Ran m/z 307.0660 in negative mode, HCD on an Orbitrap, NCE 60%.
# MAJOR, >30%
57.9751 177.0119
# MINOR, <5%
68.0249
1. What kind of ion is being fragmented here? [M-H]-
2. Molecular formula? C16H12N4OS
3. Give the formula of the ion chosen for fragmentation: C16H11N4OS-
4. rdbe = 13
5. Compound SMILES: c12ccccc1nc(CSc1nc(=O)c3ccccc3[nH]1)[nH]2
